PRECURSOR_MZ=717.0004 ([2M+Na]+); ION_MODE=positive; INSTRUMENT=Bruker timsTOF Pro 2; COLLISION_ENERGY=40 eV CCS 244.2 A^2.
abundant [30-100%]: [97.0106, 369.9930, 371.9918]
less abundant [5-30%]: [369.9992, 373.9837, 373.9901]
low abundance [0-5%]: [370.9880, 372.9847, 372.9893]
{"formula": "C13H14ClNO4S2", "smiles": "COc1cc(S(=O)(=O)NCc2cccs2)c(OC)cc1Cl", "name": "4-chloro-2,5-dimethoxy-N-[(thiophen-2-yl)methyl]benzene-1-sulfonamide"}
